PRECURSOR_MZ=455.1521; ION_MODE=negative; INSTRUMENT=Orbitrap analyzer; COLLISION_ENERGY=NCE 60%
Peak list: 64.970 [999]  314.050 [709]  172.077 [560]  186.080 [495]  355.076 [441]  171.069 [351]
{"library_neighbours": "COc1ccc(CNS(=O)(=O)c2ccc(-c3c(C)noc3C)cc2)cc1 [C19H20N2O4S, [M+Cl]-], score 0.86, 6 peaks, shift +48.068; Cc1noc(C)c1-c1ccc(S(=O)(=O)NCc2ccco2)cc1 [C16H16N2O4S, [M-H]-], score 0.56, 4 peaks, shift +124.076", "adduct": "[M+Cl]-", "candidate_formulas": "C20H28N4O4S (-1.0 ppm), C15H29ClN8O2S (+1.0 ppm), C11H27F3N10S2 (+3.2 ppm); 80 CHNOPSFCl formulas within 5 ppm", "formula": "C20H28N4O4S", "precursor_ion": "C20H28ClN4O4S-", "rdbe": "9", "smiles": "COc1ccccc1CNC(=O)C1CCN(S(=O)(=O)c2cn(C(C)C)cn2)CC1", "name": "N-[(2-METHOXYPHENYL)METHYL]-1-{[1-(PROPAN-2-YL)-1H-IMIDAZOL-4-YL]SULFONYL}PIPERIDINE-4-CARBOXAMIDE"}
